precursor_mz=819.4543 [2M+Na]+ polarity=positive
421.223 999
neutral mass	398.2318
formula	C22H30N4O3
instrument	Bruker timsTOF Pro 2
collision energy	stepped 20/40/60 eV
ccs	284.4
